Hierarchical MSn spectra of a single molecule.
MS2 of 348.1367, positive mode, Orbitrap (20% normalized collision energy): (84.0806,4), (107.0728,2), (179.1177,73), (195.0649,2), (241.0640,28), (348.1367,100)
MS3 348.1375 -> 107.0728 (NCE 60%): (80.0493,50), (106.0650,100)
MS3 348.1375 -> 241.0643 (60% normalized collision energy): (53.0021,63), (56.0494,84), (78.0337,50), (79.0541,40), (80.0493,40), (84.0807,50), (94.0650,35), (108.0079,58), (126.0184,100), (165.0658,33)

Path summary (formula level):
C17H22N3O3S+ -(C10H13N2O3S)-> C7H9N+
C17H22N3O3S+ -(C7H9N)-> C10H13N2O3S+
Adduct	[M+H]+
Formula	C17H21N3O3S
Name	2-ETHYL-N-(3-METHYLPHENYL)-1-OXO-1H,2H,3H,4H,5H-PYRROLO[1,2-A][1,4]DIAZEPINE-8-SULFONAMIDE
Smiles	CCN1CCCn2cc(S(=O)(=O)Nc3cccc(C)c3)cc2C1=O
